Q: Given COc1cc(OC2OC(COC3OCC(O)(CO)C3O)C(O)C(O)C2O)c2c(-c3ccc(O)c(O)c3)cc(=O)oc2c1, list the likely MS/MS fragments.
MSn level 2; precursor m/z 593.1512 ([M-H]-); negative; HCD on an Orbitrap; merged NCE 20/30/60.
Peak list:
peak(135.0812, 4)
peak(201.0182, 3)
peak(240.0419, 3)
peak(256.0368, 6)
peak(257.0442, 3)
peak(283.0232, 5)
peak(284.0310, 32)
peak(299.0543, 100)
